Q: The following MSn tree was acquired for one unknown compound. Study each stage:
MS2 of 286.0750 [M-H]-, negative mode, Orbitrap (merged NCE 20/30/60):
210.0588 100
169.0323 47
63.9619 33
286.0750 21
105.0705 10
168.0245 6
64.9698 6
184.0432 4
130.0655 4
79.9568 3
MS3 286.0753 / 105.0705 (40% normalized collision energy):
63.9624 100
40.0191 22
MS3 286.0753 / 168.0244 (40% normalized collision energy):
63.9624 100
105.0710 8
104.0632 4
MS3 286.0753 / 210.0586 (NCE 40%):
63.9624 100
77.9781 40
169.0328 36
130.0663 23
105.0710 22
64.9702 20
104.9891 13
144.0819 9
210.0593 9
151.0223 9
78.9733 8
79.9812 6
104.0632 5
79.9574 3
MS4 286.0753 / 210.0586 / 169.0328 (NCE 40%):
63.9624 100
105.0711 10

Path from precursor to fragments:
C12H16NO5S-, minus C4H7NO5S gives C8H9-
C12H16NO5S-, minus C4H8NO3 gives C8H8O2S-
C12H16NO5S-, minus C2H4O3 gives C10H12NO2S-, minus C2H3N gives C8H9O2S-
FORMULA: C12H17NO5S
SMILES: COCC(NS(=O)(=O)c1ccc(C)cc1C)C(=O)O
